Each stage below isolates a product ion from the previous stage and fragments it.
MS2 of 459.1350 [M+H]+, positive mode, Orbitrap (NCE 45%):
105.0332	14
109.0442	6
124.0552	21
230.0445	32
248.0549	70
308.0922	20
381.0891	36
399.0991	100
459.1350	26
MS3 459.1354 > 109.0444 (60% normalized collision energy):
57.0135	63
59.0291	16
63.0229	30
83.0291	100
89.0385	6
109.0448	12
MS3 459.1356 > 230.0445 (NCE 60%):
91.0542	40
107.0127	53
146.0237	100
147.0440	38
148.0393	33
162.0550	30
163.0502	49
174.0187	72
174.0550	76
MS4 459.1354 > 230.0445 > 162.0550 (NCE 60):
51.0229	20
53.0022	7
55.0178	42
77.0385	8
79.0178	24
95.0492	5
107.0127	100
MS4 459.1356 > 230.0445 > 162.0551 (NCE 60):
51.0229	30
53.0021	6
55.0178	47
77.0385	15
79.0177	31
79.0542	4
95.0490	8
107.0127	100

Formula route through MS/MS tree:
C26H20FN2O5+ -(C14H12FNO)-> C12H8NO4+
From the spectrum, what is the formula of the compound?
C26H19FN2O5
Give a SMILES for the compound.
c1cc(NC(=O)Cn2cc(C(=O)c3ccccc3)c(=O)c3cc4c(cc32)OCCO4)ccc1F
